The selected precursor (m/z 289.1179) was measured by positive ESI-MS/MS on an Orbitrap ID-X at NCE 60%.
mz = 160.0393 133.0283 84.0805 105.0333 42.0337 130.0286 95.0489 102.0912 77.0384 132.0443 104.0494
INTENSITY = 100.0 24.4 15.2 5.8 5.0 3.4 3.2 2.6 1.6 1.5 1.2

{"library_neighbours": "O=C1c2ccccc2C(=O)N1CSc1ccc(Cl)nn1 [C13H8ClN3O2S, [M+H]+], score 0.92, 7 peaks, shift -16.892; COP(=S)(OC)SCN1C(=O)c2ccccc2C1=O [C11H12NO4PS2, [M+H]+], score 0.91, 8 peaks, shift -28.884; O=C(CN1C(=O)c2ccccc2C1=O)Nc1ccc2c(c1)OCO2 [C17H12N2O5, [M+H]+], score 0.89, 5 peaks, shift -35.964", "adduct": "[M+H]+", "formula": "C15H16N2O4", "precursor_ion": "C15H17N2O4+", "fragments": "160.0393 C9H6NO2+, 133.0283 C8H5O2+, 130.0286 C8H4NO+, 105.0333 C7H5O+, 95.0489 C6H7O+, 84.0805 C5H10N+, 42.0337 C2H4N+", "diagnostic_ions": "105.0333 = benzoyl", "smiles": "CCC1(O)CN(C(=O)CN2C(=O)c3ccccc3C2=O)C1"}
